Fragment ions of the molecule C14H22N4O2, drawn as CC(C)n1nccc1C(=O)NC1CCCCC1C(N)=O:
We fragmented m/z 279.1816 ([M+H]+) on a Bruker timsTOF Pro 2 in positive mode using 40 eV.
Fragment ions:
77.0395; 2 | 79.0552; 19 | 81.0707; 68 | 95.0245; 20 | 109.0653; 100 | 112.0511; 8 | 220.1083; 2
